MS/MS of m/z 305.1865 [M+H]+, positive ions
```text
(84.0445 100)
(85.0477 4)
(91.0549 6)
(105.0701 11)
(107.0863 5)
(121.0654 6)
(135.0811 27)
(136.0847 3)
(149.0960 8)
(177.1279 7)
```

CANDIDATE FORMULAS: C17H24N2O3 (+1.7 ppm), C15H29O4P (-3.7 ppm), C15H23F3N2O (+9.8 ppm); 15 CHNOPSFCl formulas within 10 ppm
FORMULA: C17H24N2O3
PRECURSOR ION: C17H25N2O3+
SMILES: Cc1ccc(C(C)C)c(OC(C)C(=O)NC2CNC(=O)C2)c1
INSTRUMENT: Bruker timsTOF Pro 2
COLLISION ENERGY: 40 eV
CCS: 180.0
